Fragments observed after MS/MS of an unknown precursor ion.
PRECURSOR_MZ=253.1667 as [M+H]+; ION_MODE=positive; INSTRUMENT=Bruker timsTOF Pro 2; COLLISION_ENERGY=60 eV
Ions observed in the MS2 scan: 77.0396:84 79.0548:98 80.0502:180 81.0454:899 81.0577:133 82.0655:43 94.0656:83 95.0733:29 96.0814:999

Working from [M+H]+: M = 253.1667 - 1.0073 = 252.1594 Da.
6 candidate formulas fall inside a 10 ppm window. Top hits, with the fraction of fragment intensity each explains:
C9H21FN4O3 -1.4 ppm, 56%
C12H20N4O2 +3.2 ppm, 100%
C10H25N2O3P -3.4 ppm, 6%
C11H24O6 +8.5 ppm, 0%
In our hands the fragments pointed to C12H20N4O2: +3.2 ppm, RDBE 5.
Explaining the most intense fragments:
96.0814 C6H10N+, loss of C6H11N3O2
81.0577 C5H7N+, loss of C7H14N3O2
81.0454 C4H5N2+, loss of C8H16N2O2
80.0502 C5H6N+, loss of C7H15N3O2
79.0548 C6H7+, loss of C6H14N4O2
We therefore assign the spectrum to CNC(=O)CC1(O)CCCN(Cc2cc[nH]n2)C1, a compound of formula C12H20N4O2.
